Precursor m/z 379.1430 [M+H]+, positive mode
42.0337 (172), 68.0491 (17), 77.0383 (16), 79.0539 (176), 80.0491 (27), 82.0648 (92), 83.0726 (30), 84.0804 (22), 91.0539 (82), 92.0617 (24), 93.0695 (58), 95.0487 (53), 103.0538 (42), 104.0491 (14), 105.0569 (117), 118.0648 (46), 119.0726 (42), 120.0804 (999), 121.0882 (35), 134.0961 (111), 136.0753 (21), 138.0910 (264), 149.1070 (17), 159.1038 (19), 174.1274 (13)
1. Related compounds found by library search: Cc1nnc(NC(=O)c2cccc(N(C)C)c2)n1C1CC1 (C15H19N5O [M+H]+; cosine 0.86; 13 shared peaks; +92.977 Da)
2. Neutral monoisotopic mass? 378.1362
3. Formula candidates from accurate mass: C17H22N4O4S (-1.2 ppm), C18H23FN4S2 (+2.4 ppm), C9H21ClF2N8O4 (+3.9 ppm), C14H29ClFO6P (-4.5 ppm); 66 CHNOPSFCl formulas within 5 ppm
4. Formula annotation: C17H22N4O4S
5. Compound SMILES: CN(C)c1cccc(S(=O)(=O)N2CCCC(n3cc(C(=O)O)cn3)C2)c1
6. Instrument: Orbitrap ID-X
7. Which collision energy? NCE 60
